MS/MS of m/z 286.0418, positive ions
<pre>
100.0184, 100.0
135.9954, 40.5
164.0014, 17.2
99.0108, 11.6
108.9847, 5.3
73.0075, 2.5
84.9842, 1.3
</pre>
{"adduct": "[M+H]+", "neutral_mass": "285.0339", "formula": "C11H12ClN3O2S", "precursor_ion": "C11H13ClN3O2S+", "fragments": "135.9954 C7H3ClN+; 100.0184 C7H2N+; 99.0108 C7HN+", "smiles": "N#Cc1ccc(S(=O)(=O)N2CCC(N)C2)cc1Cl", "instrument": "Bruker timsTOF Pro 2", "collision_energy": "60 eV", "ccs": "171.3"}
